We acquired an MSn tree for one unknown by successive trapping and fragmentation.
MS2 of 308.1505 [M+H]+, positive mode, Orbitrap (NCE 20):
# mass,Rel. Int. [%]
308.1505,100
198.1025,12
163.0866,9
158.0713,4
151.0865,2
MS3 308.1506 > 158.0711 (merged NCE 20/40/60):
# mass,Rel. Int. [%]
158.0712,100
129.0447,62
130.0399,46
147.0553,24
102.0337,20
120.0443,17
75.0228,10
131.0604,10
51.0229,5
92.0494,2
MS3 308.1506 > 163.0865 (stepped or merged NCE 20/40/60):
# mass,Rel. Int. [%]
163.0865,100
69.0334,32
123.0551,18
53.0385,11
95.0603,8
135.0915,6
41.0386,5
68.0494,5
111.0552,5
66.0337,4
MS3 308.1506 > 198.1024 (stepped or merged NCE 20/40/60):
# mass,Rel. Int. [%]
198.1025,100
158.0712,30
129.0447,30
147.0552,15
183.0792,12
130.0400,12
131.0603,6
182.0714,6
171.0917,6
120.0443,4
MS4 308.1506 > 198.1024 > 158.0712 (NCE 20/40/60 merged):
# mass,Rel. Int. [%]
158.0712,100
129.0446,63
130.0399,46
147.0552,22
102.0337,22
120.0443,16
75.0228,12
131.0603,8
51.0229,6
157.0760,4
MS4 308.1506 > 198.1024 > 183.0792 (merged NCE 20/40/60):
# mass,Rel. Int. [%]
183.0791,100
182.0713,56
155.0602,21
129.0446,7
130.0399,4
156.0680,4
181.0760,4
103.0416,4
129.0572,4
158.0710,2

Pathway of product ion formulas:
C17H18N5O+ -(C8H10N2O)-> C9H8N3+
C17H18N5O+ -(C8H7N3)-> C9H11N2O+
C17H18N5O+ -(C5H6N2O)-> C12H12N3+ -(C3H4)-> C9H8N3+
C17H18N5O+ -(C5H6N2O)-> C12H12N3+ -(CH3)-> C11H9N3+
Q: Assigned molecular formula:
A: C17H17N5O
Q: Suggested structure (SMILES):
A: Cc1ccc(=O)n(CC2CN(c3cnc4ccccc4n3)C2)n1
